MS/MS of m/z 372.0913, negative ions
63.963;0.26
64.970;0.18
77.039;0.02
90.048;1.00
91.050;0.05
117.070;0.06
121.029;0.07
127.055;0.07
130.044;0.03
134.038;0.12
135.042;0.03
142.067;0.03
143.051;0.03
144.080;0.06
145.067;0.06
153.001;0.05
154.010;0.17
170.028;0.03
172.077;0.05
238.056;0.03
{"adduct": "[M-H]-", "neutral_mass": "373.0984", "candidate_formulas": "C19H19NO5S (+0.5 ppm), C25H12FN3 (-7.9 ppm), C16H23NO5S2 (-8.5 ppm); 119 CHNOPSFCl formulas within 10 ppm", "formula": "C19H19NO5S", "rdbe": "11", "name": "3-[({3H-spiro[2-benzofuran-1,3'-pyrrolidin]-1'-yl}sulfonyl)methyl]benzoic acid", "smiles": "O=C(O)c1cccc(CS(=O)(=O)N2CCC3(C2)OCc2ccccc23)c1", "instrument": "Bruker timsTOF Pro 2", "collision_energy": "60 eV", "ccs": "183.7"}
